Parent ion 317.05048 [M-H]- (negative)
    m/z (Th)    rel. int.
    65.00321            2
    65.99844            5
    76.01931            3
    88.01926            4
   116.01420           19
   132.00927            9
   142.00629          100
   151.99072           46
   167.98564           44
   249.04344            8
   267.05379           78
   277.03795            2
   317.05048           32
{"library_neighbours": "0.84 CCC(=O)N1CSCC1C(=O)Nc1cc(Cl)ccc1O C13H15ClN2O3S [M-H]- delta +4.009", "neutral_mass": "318.0583", "formula": "C13H13ClF2N2O3", "fragments": "267.05379 C12H12ClN2O3-; 249.04344 C12H10ClN2O2-; 167.98564 C7H3ClNO2-; 151.99072 C7H3ClNO-; 142.00629 C6H5ClNO-; 132.00927 C7H2NO2-; 116.01420 C7H2NO-; 65.99844 C3NO-", "rdbe": "7", "smiles": "O=C1CCCC(C(=O)Nc2ccc(Cl)cc2OC(F)F)N1", "instrument": "Orbitrap ID-X, MSn scans merged into one pseudo-MS2", "collision_energy": "NCE 20/30/40/60 merged"}
